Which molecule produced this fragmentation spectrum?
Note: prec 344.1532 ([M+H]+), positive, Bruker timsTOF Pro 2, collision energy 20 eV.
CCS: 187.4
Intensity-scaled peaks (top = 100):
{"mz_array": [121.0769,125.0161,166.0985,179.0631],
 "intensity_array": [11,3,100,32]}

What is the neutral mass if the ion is [M+H]+? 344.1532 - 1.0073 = 343.1459 Da.
Taking C19H22ClN3O from the 49 candidates at 10 ppm (+2.3 ppm error, RDBE 10).
Taking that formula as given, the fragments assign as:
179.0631 C11H12Cl+, loss of C8H11N3O
121.0769 C7H9N2+, loss of C12H14ClNO
Possible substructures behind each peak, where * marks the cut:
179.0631 *C1(c2ccc(Cl)cc2)CCCC1
121.0769 *C1CCCc2[nH]cnc21
These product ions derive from N(C(=O)C1CCCc2[nH]cnc21)C1(c2ccc(Cl)cc2)CCCC1, molecular formula C19H22ClN3O.
